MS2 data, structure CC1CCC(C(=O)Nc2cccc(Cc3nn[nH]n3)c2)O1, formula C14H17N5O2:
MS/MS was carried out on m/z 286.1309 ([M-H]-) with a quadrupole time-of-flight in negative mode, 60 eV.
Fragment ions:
Abundant at m/z 118.0663 131.0614 117.0455.
Less abundant at m/z 146.0488 145.0409 92.0498.
Low abundance at m/z 91.0559 90.0342 157.0394.
Collision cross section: 174.1
